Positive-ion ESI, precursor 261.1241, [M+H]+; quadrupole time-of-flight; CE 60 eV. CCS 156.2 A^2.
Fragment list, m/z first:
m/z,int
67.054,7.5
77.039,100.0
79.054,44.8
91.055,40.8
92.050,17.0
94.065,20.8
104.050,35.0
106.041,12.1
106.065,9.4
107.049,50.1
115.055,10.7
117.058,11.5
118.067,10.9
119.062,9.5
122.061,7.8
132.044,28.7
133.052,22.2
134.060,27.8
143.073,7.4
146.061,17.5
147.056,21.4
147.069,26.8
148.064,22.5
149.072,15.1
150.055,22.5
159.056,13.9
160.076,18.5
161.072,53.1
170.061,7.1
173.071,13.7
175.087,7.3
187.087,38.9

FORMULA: C14H16N2O3
SMILES: Cc1ccc2oc(N3CCCC(C(=O)O)C3)nc2c1
NAME: 1-(5-methyl-1,3-benzoxazol-2-yl)piperidine-3-carboxylic acid
